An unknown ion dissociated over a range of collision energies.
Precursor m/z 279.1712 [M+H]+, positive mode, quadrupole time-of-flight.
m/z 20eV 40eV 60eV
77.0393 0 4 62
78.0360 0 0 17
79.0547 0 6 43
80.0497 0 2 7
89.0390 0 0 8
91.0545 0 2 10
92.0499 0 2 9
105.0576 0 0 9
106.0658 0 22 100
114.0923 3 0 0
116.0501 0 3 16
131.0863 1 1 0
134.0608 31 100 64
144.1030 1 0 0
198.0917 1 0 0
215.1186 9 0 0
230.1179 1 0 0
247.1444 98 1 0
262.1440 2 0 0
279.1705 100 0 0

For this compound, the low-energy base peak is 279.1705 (C15H23N2O3+) and the high-energy base peak is 106.0658 (C7H8N+).
Fragments	247.1444 C14H19N2O2+, 134.0608 C8H8NO+, 116.0501 C8H6N+, 106.0658 C7H8N+, 91.0545 C7H7+, 79.0547 C6H7+, 78.0360 C5H4N+, 77.0393 C6H5+
Formula	C15H22N2O3
Smiles	COCC1CC(OC)CN1Cc1cccc(C(N)=O)c1
